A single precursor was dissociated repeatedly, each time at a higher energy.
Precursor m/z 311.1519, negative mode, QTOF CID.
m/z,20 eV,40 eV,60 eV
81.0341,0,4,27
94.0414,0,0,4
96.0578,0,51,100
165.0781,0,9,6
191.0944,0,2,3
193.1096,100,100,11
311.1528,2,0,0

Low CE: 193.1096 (C9H13N4O-) most intense. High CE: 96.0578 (C4H6N3-) most intense.
1. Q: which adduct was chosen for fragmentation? [M-H]-
2. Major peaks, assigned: 193.1096 C9H13N4O-, 96.0578 C4H6N3-, 81.0341 C5H5O-
3. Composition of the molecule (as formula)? C17H20N4O2
4. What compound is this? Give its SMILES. Cn1nccc1NC(=O)C1CCCN1C(=O)Cc1ccccc1
